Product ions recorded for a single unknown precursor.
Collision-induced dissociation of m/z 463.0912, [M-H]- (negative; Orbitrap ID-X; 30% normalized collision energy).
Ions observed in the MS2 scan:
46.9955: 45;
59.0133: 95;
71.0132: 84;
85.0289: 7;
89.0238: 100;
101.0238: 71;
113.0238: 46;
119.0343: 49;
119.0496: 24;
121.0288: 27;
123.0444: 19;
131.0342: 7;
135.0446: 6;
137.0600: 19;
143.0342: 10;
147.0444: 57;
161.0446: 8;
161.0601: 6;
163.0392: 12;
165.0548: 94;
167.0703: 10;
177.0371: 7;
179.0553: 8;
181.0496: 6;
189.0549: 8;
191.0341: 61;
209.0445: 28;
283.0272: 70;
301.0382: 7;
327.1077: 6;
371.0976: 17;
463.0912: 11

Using [M-H]-, the arithmetic 463.0912 + 1.0073 gives 464.0985 Da for M.
How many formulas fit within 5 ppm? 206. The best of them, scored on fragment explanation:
C19H23ClF2N2O5S +0.1 ppm, 99%
C18H23F2N2O6PS +0.5 ppm, 100%
C20H21FN4O4S2 -0.8 ppm, 98%
C18H24O12S -0.8 ppm, 97%
C11H23F2N8O4PS2 -1.0 ppm, 100%
Tie-break: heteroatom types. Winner C18H24O12S (-0.8 ppm, RDBE 7); runner-up C18H23F2N2O6PS needs more element kinds.
Given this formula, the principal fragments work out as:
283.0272 C12H11O6S-, loss of a hexose (C6H12O6)
191.0341 C10H7O4-, loss of C8H16O8S
165.0548 C9H9O3-, loss of C9H14O9S
147.0444 C9H7O2-, loss of C9H16O10S
119.0343 C4H7O4-, loss of C14H16O8S
101.0238 C4H5O3-, loss of C14H18O9S
89.0238 C3H5O3-, loss of C15H18O9S
71.0132 C3H3O2-, loss of C15H20O10S
59.0133 C2H3O2-, loss of C16H20O10S; acetate or sugar cross-ring ion
Interpreted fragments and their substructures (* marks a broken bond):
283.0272 *C1OC=C(C(=O)O)C2C(O)C=C(COC(=O)SC)C12
191.0341 *CC1=CC(O)C2C(C(=O)O)=COC(*)C12
119.0343 *OC(CO)C(O)C(*)O
101.0238 *C(O)C(O)C(*)CO
The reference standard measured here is paederosidic acid, C18H24O12S, CSC(=O)OCC1=CC(O)C2C(C(=O)O)=COC(OC3OC(CO)C(O)C(O)C3O)C12.
